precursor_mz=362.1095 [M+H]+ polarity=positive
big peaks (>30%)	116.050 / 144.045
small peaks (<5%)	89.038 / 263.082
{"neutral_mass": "361.1038", "candidate_formulas": "C14H23Cl2F2NO3 (-0.2 ppm), C12H19ClF3N3O4 (+1.7 ppm), C18H14F3N3O2 (-4.4 ppm), C11H17ClFN9S (+6.1 ppm), C11H14F3N9S (-6.3 ppm); 97 CHNOPSFCl formulas within 10 ppm", "formula": "C18H14F3N3O2", "groups": "amide, benzene ring, indole, trifluoromethyl", "smiles": "O=C(Nc1ccccc1C(=O)NCC(F)(F)F)c1ccc2cc[nH]c2c1", "instrument": "Bruker timsTOF Pro 2", "collision_energy": "20/40/60 eV combined", "ccs": "257.7"}
